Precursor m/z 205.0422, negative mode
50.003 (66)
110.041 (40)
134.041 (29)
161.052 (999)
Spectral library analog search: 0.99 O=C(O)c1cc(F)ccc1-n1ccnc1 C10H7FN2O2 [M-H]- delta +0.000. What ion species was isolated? [M-H]-. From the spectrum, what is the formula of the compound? C10H7FN2O2. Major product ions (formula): 161.052 C9H6FN2-, 50.003 C3N-. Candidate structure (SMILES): O=C(O)c1cncn1-c1ccc(F)cc1. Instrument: Orbitrap ID-X. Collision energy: NCE 20%.
